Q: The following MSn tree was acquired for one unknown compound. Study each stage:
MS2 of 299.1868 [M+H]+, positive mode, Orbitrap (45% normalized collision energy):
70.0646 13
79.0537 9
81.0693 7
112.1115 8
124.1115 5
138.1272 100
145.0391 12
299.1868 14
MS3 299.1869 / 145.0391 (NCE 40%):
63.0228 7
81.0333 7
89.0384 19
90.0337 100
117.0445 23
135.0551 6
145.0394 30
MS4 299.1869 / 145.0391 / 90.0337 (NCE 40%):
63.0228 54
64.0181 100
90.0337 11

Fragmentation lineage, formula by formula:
C17H23N4O+, minus C9H18N2 gives C8H5N2O+, minus C2HNO gives C6H4N+
Top-ranked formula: C17H22N4O. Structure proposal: CN1C2CCCC1CC(NC(=O)c1n[nH]c3ccccc13)C2.
